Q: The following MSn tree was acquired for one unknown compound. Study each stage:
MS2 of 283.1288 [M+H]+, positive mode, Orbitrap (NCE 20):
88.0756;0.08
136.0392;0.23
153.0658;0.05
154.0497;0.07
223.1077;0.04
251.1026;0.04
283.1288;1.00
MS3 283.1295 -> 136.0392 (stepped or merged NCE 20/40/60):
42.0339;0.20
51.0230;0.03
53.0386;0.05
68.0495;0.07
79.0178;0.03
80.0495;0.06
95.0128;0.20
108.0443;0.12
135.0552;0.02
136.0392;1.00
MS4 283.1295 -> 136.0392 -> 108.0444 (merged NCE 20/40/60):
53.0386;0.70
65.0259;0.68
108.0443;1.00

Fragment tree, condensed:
C13H19N2O5+ -(C6H13NO3)-> C7H6NO2+ -(CO)-> C6H6NO+
1. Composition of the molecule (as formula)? C13H18N2O5
2. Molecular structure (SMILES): COCC(C)(CC(=O)O)NC(=O)c1ccc(=O)n(C)c1
